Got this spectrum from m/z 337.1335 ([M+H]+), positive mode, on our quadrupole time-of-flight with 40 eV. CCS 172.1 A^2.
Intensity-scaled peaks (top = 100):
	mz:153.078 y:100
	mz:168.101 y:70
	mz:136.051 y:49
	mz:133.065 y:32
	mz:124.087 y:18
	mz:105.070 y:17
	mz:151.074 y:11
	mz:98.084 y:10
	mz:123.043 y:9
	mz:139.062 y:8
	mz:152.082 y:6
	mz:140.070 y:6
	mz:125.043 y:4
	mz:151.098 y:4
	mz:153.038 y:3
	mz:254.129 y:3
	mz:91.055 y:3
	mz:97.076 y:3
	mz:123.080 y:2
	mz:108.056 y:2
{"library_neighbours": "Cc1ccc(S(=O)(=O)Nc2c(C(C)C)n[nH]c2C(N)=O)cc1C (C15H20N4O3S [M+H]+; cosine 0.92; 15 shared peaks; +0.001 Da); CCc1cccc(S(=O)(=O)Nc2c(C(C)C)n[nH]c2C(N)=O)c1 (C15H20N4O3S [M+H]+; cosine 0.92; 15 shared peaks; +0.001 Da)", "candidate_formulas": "C15H20N4O3S (+1.8 ppm), C10H15F3N8O2 (-2.3 ppm), C13H22FN2O5P (+3.5 ppm), C9H22F2N4O5S (-5.0 ppm); 66 CHNOPSFCl formulas within 10 ppm", "formula": "C15H20N4O3S", "fragments": "153.078 C6H9N4O+, 136.051 C6H6N3O+, 124.087 C6H10N3+", "groups": "amide, sulfonamide, benzene ring, pyrazole", "smiles": "Cc1ccc(C)c(S(=O)(=O)Nc2c(C(C)C)n[nH]c2C(N)=O)c1"}
